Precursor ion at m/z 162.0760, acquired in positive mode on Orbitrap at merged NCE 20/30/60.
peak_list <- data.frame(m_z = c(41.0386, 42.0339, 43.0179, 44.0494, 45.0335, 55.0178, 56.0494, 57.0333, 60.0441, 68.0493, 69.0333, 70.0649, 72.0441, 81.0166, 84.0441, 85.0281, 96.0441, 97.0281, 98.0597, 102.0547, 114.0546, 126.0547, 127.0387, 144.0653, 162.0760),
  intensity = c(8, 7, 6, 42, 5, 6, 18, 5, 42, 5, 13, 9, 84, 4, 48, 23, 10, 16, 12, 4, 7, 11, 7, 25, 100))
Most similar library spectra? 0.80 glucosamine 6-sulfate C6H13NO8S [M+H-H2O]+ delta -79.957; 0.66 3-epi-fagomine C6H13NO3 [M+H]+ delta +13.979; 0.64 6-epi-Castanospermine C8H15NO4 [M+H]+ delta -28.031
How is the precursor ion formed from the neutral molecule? [M+H-H2O]+
Enter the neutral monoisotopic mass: 179.0794
Predicted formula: C6H13NO5
Peak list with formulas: 84.0441 C4H6NO+; 72.0441 C3H6NO+; 44.0494 C2H6N+
Chemical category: Carbohydrates and carbohydrate conjugates
How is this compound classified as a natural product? Carbohydrates / Aminosugars and aminoglycosides / Aminosugars
Contained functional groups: aldehyde, alcohol, primary amine
Give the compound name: 2-Amino-2-deoxymannose
Give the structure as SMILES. NC(C=O)C(O)C(O)C(O)CO
